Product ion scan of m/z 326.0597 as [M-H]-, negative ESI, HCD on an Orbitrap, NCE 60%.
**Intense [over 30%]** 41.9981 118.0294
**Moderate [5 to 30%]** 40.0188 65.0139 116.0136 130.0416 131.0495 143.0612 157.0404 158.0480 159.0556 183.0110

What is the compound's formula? C16H13N3O3S. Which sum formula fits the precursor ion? C16H12N3O3S-. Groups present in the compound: amide; benzene ring; thiophene; pyrazole. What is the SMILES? O=C(NCc1ccsc1)c1cc(-c2ccc3c(c2)OCO3)n[nH]1.
